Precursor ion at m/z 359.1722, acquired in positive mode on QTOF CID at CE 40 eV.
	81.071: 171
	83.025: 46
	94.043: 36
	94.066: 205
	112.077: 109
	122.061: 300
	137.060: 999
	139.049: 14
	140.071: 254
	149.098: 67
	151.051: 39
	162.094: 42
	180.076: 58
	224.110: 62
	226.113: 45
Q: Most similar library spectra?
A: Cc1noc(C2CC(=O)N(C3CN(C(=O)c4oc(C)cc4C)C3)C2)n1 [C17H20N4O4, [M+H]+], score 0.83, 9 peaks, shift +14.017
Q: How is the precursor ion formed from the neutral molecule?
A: [M+H]+
Q: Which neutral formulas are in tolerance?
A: C18H22N4O4 (+2.3 ppm), C10H27ClN8O2S (-4.7 ppm), C19H23FN4S (+6.1 ppm), C16H21F3N4O2 (+9.1 ppm), C14H18N10O2 (+9.8 ppm); 65 CHNOPSFCl formulas within 10 ppm
Q: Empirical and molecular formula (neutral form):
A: C18H22N4O4
Q: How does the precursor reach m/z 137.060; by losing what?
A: C10H14N4O2
Q: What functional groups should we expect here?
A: amide; lactam; furan
Q: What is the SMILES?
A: CCc1cc(C)c(C(=O)N2CC(N3CC(c4nc(C)no4)CC3=O)C2)o1
